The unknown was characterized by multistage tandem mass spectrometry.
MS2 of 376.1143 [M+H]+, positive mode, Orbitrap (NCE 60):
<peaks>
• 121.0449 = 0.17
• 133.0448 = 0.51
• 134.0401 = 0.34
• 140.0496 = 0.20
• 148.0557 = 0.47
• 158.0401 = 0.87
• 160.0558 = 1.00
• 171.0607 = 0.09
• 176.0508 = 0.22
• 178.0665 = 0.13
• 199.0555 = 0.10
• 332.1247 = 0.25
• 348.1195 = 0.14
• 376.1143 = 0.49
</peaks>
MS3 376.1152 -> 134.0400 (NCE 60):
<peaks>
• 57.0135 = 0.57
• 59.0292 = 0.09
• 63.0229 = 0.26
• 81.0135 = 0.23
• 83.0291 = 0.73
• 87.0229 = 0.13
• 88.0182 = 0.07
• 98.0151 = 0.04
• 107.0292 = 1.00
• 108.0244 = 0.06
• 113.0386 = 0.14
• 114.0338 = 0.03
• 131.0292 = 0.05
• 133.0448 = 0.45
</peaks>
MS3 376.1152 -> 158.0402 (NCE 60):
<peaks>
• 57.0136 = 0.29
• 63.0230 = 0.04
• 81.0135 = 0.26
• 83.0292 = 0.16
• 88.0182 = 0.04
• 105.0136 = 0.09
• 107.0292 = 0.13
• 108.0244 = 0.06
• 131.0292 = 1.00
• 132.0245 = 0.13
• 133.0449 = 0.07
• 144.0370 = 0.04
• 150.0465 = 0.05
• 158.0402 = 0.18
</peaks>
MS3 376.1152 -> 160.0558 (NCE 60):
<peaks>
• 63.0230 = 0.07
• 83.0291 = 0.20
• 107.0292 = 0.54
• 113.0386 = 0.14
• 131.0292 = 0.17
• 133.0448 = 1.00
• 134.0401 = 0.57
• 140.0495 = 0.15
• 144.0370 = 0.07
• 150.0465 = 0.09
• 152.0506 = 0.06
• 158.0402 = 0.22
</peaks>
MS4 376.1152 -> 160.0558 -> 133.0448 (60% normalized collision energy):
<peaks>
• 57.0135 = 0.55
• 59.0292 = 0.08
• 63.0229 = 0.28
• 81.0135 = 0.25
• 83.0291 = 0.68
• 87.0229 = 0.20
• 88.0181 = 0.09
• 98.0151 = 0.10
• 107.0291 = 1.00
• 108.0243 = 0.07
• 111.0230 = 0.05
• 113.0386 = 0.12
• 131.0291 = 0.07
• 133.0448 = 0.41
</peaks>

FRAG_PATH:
C23H16F2NO2+ -(C13H11FO2)-> C10H5FN+
C23H16F2NO2+ -(C13H9FO2)-> C10H7FN+ -(CHN)-> C9H6F+
formula	C23H15F2NO2
smiles	Cc1c(-c2ccc(-c3ccccc3F)cc2)nc2ccc(F)cc2c1C(=O)O
name	Brequinar
